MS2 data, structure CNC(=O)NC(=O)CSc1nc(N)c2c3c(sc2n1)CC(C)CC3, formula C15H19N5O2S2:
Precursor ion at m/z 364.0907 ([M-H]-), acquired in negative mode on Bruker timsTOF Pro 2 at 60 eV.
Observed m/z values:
{216.0579, 100}
{174.0137, 51}
{172.0885, 41}
{164.0536, 34}
{264.0649, 23}
{157.0657, 13}
{191.0613, 13}
{233.0841, 11}
{172.0843, 9}
CCS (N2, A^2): 255.2
